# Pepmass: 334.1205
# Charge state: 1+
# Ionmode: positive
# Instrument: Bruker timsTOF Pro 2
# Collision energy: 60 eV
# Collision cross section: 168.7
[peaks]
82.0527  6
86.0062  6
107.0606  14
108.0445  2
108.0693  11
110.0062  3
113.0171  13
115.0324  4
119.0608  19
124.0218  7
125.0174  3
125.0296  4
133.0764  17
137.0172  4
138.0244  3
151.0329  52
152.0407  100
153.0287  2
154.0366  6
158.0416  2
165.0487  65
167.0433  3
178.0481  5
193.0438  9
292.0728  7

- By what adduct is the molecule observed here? [M+H]+
- What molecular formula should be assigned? C14H18F3N3OS
- Annotated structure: Cc1cn2c(CCC(=O)N(CC(F)(F)F)C(C)C)csc2n1
